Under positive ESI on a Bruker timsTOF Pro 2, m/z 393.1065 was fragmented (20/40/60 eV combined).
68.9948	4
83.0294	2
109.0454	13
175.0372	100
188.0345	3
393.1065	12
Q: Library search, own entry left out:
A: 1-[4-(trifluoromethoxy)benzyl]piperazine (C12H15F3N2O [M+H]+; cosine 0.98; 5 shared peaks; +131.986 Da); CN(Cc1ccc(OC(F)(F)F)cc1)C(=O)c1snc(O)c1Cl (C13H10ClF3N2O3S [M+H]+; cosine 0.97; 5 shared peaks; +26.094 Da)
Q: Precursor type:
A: [M+H]+
Q: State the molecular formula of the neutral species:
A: C19H15F3N2O4
Q: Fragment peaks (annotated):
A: 188.0345 C10H6NO3+, 175.0372 C8H6F3O+, 68.9948 CF3+
Q: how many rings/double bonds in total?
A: 12
Q: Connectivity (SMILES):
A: CN(Cc1ccc(OC(F)(F)F)cc1)C(=O)c1ccc2c(c1)C(=O)N(C)C2=O
